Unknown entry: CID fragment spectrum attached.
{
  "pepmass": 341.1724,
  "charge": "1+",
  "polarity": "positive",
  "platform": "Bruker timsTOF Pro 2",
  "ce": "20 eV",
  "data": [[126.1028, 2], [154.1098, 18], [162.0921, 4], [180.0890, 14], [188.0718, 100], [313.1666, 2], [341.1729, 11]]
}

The [M+H]+ assignment implies a neutral mass of 341.1724 - 1.0073 = 340.1651 Da.
Elemental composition C17H20N6O2 (+1.0 ppm, RDBE 11), picked from 47 formulas within 10 ppm.
Key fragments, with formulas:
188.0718 C11H10NO2+, loss of C6H11N5
180.0890 C7H10N5O+, loss of C10H11NO
162.0921 C10H12NO+, loss of C7H9N5O
154.1098 C6H12N5+, loss of C11H9NO2
Fragment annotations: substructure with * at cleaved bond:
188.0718 *C(=O)c1cc2ccc(OCC)cc2[nH]1
180.0890 *C(=O)N1CCCC(c2nnn[nH]2)C1
162.0921 *c1cc2ccc(OCC)cc2[nH]1
154.1098 *N1CCCC(c2nnn[nH]2)C1
Conclusion: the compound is O=C(c1cc2ccc(OCC)cc2[nH]1)N1CCCC(c2nnn[nH]2)C1, formula C17H20N6O2.
